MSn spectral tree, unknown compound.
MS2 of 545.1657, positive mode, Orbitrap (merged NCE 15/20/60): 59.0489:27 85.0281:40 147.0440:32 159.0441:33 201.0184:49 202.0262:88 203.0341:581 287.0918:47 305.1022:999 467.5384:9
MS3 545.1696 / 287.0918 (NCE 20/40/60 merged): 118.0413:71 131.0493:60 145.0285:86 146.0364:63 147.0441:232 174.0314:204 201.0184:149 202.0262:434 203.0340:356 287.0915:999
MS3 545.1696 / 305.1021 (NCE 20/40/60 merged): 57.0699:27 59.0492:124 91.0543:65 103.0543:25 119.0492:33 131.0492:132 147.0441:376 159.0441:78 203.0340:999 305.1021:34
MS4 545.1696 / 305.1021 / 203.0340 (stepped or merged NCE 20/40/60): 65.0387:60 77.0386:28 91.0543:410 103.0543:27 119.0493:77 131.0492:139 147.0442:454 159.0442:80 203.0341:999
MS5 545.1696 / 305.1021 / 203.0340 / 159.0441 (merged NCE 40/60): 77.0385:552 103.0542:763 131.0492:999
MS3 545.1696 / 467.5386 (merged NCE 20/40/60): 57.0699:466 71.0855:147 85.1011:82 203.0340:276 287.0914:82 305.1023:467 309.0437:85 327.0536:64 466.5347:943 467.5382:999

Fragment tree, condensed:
C27H29O12+, minus C11H14O7 gives C16H15O5+
C27H29O12+, minus C11H12O6 gives C16H17O6+, minus C5H10O2 gives C11H7O4+, minus CO2 gives C10H7O2+
- In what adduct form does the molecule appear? [M+H-2H2O]+
- Candidate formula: C27H32O14
- From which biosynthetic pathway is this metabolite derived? Shikimates and Phenylpropanoids; Flavonoids
- SMILES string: CC1OC(OCC2OC(Oc3cc(O)c4c(c3)OC(c3ccc(O)cc3)CC4=O)C(O)C(O)C2O)C(O)C(O)C1O
- Assigned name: Naringenin-7-O-rutinoside
- Which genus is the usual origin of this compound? Citrus
